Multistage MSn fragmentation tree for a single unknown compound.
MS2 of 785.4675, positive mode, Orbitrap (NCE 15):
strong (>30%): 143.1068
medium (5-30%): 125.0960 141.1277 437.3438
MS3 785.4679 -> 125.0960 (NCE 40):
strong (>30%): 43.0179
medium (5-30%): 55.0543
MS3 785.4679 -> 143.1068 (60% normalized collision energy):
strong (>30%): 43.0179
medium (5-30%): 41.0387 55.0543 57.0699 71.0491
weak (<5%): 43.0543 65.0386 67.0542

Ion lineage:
C41H69O14+ -(C33H56O13)-> C8H13O+
C41H69O14+ -(C33H54O12)-> C8H15O2+
1. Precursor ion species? [M+H]+
2. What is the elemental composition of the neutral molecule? C41H68O14
3. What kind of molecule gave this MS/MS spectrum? Lipids and lipid-like molecules > Steroids and steroid derivatives > Steroidal glycosides
4. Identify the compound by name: Astragaloside III
5. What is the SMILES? CC(C)(O)C1CCC(C)(C2C(O)CC3(C)C4CC(O)C5C(C)(C)C(OC6OCC(O)C(O)C6OC6OC(CO)C(O)C(O)C6O)CCC56CC46CCC23C)O1
